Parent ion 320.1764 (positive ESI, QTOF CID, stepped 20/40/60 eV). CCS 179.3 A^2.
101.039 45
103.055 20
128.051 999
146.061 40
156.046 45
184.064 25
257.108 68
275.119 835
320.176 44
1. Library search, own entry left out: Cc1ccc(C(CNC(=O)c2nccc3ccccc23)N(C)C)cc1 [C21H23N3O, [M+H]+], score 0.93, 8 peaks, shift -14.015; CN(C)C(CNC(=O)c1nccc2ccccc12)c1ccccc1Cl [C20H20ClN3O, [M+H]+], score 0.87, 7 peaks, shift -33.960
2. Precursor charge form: [M+H]+
3. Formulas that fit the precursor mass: C20H21N3O (+2.1 ppm), C13H18FN9 (+6.9 ppm), C14H26ClN3O3 (+8.9 ppm); 23 CHNOPSFCl formulas within 10 ppm
4. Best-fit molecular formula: C20H21N3O
5. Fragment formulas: 275.119 C18H15N2O+, 257.108 C18H13N2+, 156.046 C10H6NO+, 128.051 C9H6N+, 101.039 C8H5+
6. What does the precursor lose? C2H7N (dimethylamine or ethylamine) to 275.119
7. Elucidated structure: CN(C)C(CNC(=O)c1nccc2ccccc12)c1ccccc1
8. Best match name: N-[2-(dimethylamino)-2-phenylethyl]isoquinoline-1-carboxamide
